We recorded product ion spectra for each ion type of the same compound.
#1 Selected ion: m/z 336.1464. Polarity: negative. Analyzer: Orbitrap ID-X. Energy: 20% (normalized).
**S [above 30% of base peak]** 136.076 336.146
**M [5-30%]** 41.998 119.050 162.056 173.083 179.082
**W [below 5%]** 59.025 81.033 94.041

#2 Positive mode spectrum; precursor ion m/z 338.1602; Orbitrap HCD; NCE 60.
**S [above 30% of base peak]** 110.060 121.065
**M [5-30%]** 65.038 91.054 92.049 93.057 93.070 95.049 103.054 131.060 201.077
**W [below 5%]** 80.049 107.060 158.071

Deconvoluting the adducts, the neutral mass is 337.1537 from 336.1464 as [M-H]-, 337.1529 from 338.1602 as [M+H]+.
Q: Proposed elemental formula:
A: C18H19N5O2
Q: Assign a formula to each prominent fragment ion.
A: from the [M+H]+ precursor, 121.065 C8H9O+; 103.054 C8H7+; 93.070 C7H9+; 92.049 C6H6N+; 91.054 C7H7+
Q: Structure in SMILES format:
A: O=C(NCCc1ccc(O)cc1)Nc1ccn(Cc2ccccn2)n1
